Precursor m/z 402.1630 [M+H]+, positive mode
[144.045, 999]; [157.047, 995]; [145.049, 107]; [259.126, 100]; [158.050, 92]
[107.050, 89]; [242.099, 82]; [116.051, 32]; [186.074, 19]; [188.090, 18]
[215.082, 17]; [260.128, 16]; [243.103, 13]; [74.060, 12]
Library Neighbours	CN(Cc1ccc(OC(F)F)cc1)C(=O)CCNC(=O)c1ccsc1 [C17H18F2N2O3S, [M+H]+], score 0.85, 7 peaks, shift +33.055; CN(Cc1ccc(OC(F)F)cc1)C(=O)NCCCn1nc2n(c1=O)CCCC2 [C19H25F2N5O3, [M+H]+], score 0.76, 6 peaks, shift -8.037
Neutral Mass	401.1551
Candidate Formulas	C21H21F2N3O3 (+1.6 ppm), C14H29FN3O5PS (+1.9 ppm), C23H28ClNOS (-5.7 ppm), C20H29ClFNO2S (-8.6 ppm), C13H23N9O4S (-9.1 ppm); 116 CHNOPSFCl formulas within 10 ppm
Formula	C21H21F2N3O3
Rdbe	12
Groups	amide, benzene ring, indole
Smiles	CN(Cc1ccc(OC(F)F)cc1)C(=O)CCNC(=O)c1c[nH]c2ccccc12
Instrument	Bruker timsTOF Pro 2
Collision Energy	40 eV
Ccs	198.9
